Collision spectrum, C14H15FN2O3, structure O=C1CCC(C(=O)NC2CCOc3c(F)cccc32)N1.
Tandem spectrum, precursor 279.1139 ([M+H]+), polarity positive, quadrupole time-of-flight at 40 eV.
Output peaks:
High, 30-100%: 103.055 / 123.061 / 151.056 | Mid, 5-30%: 77.039 / 84.045 / 131.050 | Low, 0-5%: 129.066 / 133.044
